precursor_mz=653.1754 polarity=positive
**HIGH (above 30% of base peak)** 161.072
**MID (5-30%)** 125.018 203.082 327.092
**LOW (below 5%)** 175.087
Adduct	[2M+H]+
Neutral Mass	326.0837
Formula	C16H14N4O2S
Fragments	175.087 C10H11N2O+; 161.072 C9H9N2O+; 125.018 C5H5N2S+
Smiles	C(Cc1nc(-c2ccsc2)no1)c1c(C)[nH]c(=O)c(C#N)c1C
Instrument	Bruker timsTOF Pro 2
Collision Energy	60 eV
Ccs	238.9
